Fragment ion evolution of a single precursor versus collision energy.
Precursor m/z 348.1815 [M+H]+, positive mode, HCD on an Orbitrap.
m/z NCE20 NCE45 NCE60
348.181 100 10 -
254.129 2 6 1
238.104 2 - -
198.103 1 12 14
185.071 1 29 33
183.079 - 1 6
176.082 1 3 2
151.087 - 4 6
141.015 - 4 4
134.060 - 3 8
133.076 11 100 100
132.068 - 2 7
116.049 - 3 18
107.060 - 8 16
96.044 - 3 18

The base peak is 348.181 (C20H22N5O+) when the collision energy is low and 133.076 (C8H9N2+) when it is high.
FRAGMENTS: 198.103 C12H12N3+; 185.071 C11H9N2O+; 133.076 C8H9N2+; 116.049 C8H6N+; 107.060 C6H7N2+; 96.044 C5H6NO+
FORMULA: C20H21N5O
SMILES: CN(C(=O)c1cc(-c2ccccc2)nn1C)C1CN(c2ccccn2)C1
